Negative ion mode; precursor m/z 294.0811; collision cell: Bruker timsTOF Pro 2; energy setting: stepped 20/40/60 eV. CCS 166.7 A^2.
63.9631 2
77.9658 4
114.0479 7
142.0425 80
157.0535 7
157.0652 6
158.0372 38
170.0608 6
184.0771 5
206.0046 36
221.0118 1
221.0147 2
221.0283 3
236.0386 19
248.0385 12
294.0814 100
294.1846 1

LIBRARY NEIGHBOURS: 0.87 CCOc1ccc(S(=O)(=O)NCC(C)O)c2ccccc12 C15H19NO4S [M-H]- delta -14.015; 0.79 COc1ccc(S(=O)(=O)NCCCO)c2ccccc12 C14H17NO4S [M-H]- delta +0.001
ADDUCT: [M-H]-
NEUTRAL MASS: 295.0878
FORMULA: C14H17NO4S
SMILES: COc1ccc(S(=O)(=O)NC(C)CO)c2ccccc12
